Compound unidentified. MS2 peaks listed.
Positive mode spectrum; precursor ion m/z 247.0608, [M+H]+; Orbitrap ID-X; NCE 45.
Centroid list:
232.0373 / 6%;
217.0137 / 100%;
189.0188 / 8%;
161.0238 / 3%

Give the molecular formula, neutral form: C13H10O5
SMILES: COc1c2ccoc2c(OC)c2oc(=O)ccc12
Name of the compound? Isopimpinellin
Organisms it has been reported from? Apium graveolens, Toddalia asiatica, Ruta graveolens, Cnidium monnieri and others
